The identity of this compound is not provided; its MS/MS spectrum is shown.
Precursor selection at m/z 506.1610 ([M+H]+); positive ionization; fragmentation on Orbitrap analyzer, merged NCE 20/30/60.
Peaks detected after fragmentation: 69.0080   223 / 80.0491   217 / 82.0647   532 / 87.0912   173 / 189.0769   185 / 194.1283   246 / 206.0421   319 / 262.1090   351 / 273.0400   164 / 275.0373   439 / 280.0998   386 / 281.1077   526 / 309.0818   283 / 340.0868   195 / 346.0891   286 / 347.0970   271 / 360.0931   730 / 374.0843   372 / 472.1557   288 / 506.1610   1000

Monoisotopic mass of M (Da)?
505.1544
Report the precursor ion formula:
C21H25FN7O5S+
Which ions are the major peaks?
472.1557 C21H23FN7O3S+, 360.0931 C16H15FN5O2S+, 82.0647 C5H8N+
Give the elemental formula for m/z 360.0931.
C16H15FN5O2S+
For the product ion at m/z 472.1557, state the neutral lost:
H2O2
Determine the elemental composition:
C21H24FN7O5S
How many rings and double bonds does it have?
13
Chemotaxonomic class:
Benzene and substituted derivatives / Benzenesulfonyl compounds
Groups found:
sulfone, aniline nitrogen, nitro, benzene ring, piperidine, pyrimidine, aryl fluoride
Structure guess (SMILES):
C(C)(C)c1noc(C2CCN(c3ncnc(Nc4ccc(S(C)(=O)=O)cc4F)c3[N+](=O)[O-])CC2)n1
